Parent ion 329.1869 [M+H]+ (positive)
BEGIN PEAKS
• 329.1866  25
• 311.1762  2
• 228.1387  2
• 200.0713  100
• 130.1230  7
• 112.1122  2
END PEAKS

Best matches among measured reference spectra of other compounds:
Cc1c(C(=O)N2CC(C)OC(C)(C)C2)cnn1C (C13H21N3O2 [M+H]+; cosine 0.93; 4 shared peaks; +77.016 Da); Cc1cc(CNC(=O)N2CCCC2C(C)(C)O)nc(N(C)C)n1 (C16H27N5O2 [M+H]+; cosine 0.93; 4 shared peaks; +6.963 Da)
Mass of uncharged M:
328.1787
Formula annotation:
C19H24N2O3
Which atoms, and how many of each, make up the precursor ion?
C19H25N2O3+
Annotated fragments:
200.0713 C12H10NO2+, 130.1230 C7H16NO+
Deduced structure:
C1C(C)OC(C)(C)CN1C(=O)c1c[nH]cc1-c1cccc(OC)c1
What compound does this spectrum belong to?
4-[4-(3-methoxyphenyl)-1H-pyrrole-3-carbonyl]-2,2,6-trimethylmorpholine
Instrument:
Bruker timsTOF Pro 2
Which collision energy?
20 eV
Collision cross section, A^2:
180.1
